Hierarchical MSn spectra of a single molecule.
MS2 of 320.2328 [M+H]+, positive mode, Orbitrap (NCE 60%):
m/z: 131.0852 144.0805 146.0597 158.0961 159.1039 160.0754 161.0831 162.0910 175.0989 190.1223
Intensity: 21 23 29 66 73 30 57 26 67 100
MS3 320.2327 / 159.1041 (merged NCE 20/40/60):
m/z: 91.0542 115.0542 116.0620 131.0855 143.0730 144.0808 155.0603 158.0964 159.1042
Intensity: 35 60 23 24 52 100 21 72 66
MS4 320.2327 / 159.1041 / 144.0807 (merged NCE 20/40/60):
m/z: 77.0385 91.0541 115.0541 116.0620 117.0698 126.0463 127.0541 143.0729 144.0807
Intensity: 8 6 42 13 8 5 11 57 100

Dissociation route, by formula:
C18H30N3O2+, minus C7H17N2O2 gives C11H13N+, minus CH3 gives C10H10N+
formula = C18H29N3O2
smiles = COc1c(N)ccc2c1CCCC(N1CCN(CCO)CC1)C2
